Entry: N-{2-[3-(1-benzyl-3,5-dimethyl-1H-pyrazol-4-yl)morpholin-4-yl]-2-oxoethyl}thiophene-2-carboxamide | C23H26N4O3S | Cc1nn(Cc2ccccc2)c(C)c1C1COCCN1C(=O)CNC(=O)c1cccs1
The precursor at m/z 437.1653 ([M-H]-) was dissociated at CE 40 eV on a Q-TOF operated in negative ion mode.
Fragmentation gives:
```text
82.997(702)
100.004(174)
122.007(172)
125.037(88)
136.064(595)
140.017(161)
165.997(676)
184.008(999)
227.119(110)
```
